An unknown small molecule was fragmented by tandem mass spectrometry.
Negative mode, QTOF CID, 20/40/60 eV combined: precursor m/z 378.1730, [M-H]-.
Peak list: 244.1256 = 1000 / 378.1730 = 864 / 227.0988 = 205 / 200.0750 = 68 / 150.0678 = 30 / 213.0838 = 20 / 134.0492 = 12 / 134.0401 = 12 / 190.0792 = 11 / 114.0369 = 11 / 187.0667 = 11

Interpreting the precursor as [M-H]- gives M = 378.1730 + 1.0073, i.e. 379.1803 Da.
Of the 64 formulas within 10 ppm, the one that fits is C21H22FN5O (-1.5 ppm, RDBE 13).
Sub-formulas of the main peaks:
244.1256 C14H15FN3-, loss of C7H6N2O
227.0988 C14H12FN2-, loss of C7H9N3O
200.0750 C12H9FN2-, loss of C9H12N3O
150.0678 C7H8N3O-, loss of C14H13FN2
Pieces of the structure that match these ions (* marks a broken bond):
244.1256 *N1CCCCC1c1ncc(-c2cccc(F)c2)[nH]1
227.0988 *CCCCC(*)c1ncc(-c2cccc(F)c2)[nH]1
200.0750 *CCC(*)c1ncc(-c2cccc(F)c2)[nH]1
150.0678 *N(*)C(=O)CCc1cncnc1
The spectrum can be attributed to 1-{2-[4-(3-fluorophenyl)-1H-imidazol-2-yl]piperidin-1-yl}-3-(pyrimidin-5-yl)propan-1-one, C21H22FN5O, c1ccc(F)cc1-c1cnc(C2CCCCN2C(=O)CCc2cncnc2)[nH]1.
